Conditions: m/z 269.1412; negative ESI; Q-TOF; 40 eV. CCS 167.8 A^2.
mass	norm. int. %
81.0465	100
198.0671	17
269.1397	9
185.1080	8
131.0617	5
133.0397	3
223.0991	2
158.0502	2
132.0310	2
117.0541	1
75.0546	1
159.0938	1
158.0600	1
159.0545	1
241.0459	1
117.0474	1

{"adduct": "[M-H]-", "formula": "C15H18N4O", "fragments": "198.0671 C11H8N3O-; 133.0397 C7H5N2O-; 131.0617 C8H7N2-; 81.0465 C4H5N2-", "rdbe": "9", "smiles": "Cc1cc(C(=O)Nc2ccccc2N2CCCC2)[nH]n1"}
